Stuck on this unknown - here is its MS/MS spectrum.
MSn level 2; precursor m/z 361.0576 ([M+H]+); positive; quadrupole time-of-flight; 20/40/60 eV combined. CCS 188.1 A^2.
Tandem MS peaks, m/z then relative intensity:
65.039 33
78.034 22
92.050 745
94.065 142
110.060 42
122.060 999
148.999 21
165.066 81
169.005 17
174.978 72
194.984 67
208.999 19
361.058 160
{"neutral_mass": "360.0504", "precursor_ion": "C13H12F3N4O3S+", "fragments": "122.060 C7H8NO+, 94.065 C6H8N+, 92.050 C6H6N+", "formula": "C13H11F3N4O3S", "rdbe": "9", "groups": "amide, methoxy, pyridine, thiazole, trifluoromethyl", "smiles": "COc1ncccc1CNC(=O)C(=O)Nc1nc(C(F)(F)F)cs1"}
